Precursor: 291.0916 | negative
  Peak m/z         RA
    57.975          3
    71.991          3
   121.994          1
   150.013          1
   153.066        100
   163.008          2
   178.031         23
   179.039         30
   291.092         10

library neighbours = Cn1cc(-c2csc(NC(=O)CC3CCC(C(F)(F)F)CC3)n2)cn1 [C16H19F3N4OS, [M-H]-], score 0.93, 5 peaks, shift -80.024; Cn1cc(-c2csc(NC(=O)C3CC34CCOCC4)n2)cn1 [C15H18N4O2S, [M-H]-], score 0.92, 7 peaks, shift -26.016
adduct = [M-H]-
formula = C13H16N4O2S
fragments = 179.039 C7H7N4S-
smiles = C1CC(C(=O)Nc2nc(-c3cnn(C)c3)cs2)CCO1
instrument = Orbitrap ID-X
collision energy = 45% (normalized)
